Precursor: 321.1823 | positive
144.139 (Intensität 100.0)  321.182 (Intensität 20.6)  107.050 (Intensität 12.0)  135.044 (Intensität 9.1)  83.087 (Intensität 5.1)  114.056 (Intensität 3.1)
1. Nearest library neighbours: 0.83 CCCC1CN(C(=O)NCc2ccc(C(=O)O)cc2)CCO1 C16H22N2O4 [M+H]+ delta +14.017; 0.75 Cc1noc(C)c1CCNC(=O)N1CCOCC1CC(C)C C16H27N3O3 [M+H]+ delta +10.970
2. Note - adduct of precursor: [M+H]+
3. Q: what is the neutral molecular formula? C17H24N2O4
4. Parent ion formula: C17H25N2O4+
5. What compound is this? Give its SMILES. CC(C)CC1COCCN1C(=O)NCc1ccc(C(=O)O)cc1
6. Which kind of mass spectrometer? Bruker timsTOF Pro 2
7. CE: stepped 20/40/60 eV
